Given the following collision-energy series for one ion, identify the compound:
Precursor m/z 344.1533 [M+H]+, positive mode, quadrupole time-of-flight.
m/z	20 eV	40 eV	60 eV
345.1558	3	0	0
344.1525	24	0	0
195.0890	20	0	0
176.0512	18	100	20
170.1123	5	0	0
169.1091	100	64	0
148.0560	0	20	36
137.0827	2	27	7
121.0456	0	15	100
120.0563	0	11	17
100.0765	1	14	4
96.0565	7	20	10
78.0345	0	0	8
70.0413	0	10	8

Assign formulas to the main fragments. 195.0890 C8H11N4O2+; 176.0512 C10H7FNO+; 148.0560 C9H7FN+; 137.0827 C6H9N4+; 100.0765 C5H10NO+; 70.0413 C2H4N3+
Which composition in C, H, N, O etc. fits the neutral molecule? C17H18FN5O2
Elucidated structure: c1(C(=O)N2CC(OC)CC2c2ncn[nH]2)cc2c(C)cc(F)cc2[nH]1
